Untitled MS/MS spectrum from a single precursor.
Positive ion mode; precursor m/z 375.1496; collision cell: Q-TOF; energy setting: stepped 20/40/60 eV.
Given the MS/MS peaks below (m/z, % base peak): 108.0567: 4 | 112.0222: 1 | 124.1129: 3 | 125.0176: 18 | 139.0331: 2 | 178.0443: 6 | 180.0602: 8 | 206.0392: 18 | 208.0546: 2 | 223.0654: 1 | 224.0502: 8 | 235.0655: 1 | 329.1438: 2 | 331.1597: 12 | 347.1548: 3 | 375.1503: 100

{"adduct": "[M+H]+", "neutral_mass": "374.1413", "precursor_ion": "C18H23N4O3S+", "fragments": "347.1548 C17H23N4O2S+, 331.1597 C17H23N4OS+, 206.0392 C9H8N3OS+, 180.0602 C8H10N3S+, 178.0443 C8H8N3S+", "neutral_losses": "CO (carbon monoxide) to 347.1548, CO2 (carbon dioxide) to 331.1597", "formula": "C18H22N4O3S", "rdbe": "10", "groups": "carboxylic acid; amide; pyrrolidine; pyrazole; thiazole", "name": "1-[4-methyl-2-(1-methyl-1H-pyrazol-4-yl)-1,3-thiazole-5-carbonyl]-octahydro-1H-indole-2-carboxylic acid", "smiles": "Cc1nc(-c2cnn(C)c2)sc1C(=O)N1C(C(=O)O)CC2CCCCC21"}
